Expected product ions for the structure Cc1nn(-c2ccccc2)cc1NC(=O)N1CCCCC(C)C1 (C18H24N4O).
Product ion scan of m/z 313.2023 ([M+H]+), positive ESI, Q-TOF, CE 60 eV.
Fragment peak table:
77.039 (51, C6H5+), 92.050 (18, C6H6N+), 93.057 (21, C6H7N+), 97.040 (29, C4H5N2O+), 104.050 (41, C7H6N+), 117.058 (24), 128.050 (33, C9H6N+), 130.066 (100), 131.062 (64), 145.077 (24, C9H9N2+), 155.061 (24, C10H7N2+), 156.067 (19, C10H8N2+), 157.077 (73, C10H9N2+), 158.085 (47, C10H10N2+), 200.082 (21, C11H10N3O+)
CCS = 183.8
